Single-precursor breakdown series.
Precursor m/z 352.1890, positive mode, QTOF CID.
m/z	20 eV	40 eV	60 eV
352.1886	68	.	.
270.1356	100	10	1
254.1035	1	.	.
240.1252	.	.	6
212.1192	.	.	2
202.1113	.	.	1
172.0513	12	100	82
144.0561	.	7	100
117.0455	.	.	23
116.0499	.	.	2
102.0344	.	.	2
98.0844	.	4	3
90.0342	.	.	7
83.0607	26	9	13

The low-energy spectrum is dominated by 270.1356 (C14H16N5O+), the high-energy spectrum by 144.0561 (C8H6N3+).
Adduct: [M+H]+. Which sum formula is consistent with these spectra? C18H21N7O. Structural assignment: CN1CCN(C(=O)c2ccc(-c3ncn[nH]3)cc2)CC1c1nccn1C. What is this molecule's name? 1-methyl-2-(1-methyl-1H-imidazol-2-yl)-4-[4-(1H-1,2,4-triazol-5-yl)benzoyl]piperazine.
